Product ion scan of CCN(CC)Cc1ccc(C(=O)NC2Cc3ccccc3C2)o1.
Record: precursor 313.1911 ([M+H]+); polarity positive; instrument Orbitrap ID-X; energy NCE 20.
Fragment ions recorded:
{"peaks": [[72.0804,6],[81.0331,52],[83.0488,19],[124.0390,78],[129.0697,3],[158.0598,23],[197.0957,7],[212.1069,15],[240.1020,100],[313.1916,10]]}
